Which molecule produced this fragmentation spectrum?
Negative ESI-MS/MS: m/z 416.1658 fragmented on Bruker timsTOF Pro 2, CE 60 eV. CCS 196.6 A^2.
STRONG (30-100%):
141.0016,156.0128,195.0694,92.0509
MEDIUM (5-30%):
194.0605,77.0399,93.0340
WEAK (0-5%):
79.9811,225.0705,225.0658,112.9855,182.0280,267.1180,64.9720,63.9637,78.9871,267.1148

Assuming [M-H]-, what neutral mass results? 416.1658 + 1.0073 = 417.1731 Da.
Formula: C21H27N3O4S, +2.0 ppm, RDBE 10 (one of 127 candidates at 10 ppm).
Here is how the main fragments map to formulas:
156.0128 C6H6NO2S-, loss of C15H20N2O2
141.0016 C6H5O2S-, loss of C15H21N3O2
92.0509 C6H6N-, loss of C15H20N2O4S
79.9811 H2NO2S-, loss of C21H24N2O2
77.0399 C6H5-, loss of C15H21N3O4S
Fragmentation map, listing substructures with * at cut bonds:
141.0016 *c1cccc(S(*)(=O)=O)c1
92.0509 *Nc1ccccc1
77.0399 *c1ccccc1
Formula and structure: C21H27N3O4S; CCC(CO)N1CCN(S(=O)(=O)c2cccc(C(=O)Nc3ccccc3)c2)CC1
